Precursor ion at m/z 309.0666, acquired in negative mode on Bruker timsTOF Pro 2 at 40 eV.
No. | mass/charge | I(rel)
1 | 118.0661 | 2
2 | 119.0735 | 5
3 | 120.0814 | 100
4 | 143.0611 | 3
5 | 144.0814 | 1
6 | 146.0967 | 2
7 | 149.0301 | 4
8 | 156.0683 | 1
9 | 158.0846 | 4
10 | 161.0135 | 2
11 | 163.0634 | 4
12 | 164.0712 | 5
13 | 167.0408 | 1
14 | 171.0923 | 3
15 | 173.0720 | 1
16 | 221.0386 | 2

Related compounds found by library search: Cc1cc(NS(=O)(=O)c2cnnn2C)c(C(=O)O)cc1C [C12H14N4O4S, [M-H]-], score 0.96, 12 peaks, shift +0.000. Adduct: [M-H]-. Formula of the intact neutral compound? C12H14N4O4S. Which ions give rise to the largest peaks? 164.0712 C9H10NO2-, 120.0814 C8H10N-. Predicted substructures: carboxylic acid, aniline nitrogen, sulfonamide, benzene ring. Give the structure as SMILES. c1(NS(=O)(=O)c2cnnn2C)ccc(CC)cc1C(=O)O.
